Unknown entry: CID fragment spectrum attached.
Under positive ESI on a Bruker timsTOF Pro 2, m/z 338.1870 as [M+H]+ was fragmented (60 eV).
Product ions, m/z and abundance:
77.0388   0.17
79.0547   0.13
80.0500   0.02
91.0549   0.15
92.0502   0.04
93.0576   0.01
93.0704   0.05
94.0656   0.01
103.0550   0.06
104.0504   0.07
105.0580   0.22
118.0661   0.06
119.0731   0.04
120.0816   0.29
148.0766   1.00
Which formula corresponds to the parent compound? C20H23N3O2
Annotation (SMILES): Cc1ccccc1C1C(=O)NCCN1C(=O)c1ccc(N(C)C)cc1
Which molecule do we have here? 4-[4-(dimethylamino)benzoyl]-3-(2-methylphenyl)piperazin-2-one
